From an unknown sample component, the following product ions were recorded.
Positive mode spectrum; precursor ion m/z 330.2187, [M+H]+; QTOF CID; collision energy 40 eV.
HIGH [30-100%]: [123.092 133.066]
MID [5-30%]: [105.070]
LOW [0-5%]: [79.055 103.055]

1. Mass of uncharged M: 329.2103
2. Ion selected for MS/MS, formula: C19H28N3O2+
3. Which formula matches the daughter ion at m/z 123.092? C7H11N2+
4. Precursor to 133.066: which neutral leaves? C10H19N3O
5. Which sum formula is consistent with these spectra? C19H27N3O2
6. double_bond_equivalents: 8
7. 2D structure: COCCN(Cc1c(C)nn(C)c1C)C(=O)c1ccc(C)c(C)c1
